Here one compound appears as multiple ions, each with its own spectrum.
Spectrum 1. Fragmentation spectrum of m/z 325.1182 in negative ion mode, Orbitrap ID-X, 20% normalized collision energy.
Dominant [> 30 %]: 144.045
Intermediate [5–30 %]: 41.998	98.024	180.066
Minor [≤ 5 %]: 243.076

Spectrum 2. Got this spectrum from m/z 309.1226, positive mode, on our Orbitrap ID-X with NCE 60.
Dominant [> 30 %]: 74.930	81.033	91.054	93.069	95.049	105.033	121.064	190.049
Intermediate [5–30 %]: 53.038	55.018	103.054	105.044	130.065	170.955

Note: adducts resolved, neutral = 326.1255 from 325.1182 as [M-H]-; 326.1259 from 309.1226 as [M+H-H2O]+.
Q: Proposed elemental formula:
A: C18H18N2O4
Q: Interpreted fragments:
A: from the [M+H-H2O]+ precursor, 121.064 C8H9O+; 95.049 C6H7O+; 93.069 C7H9+; 91.054 C7H7+; 81.033 C5H5O+
Q: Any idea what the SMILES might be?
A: c1cccc(-c2cc(C(=O)NCC(C)(O)Cc3ccco3)no2)c1
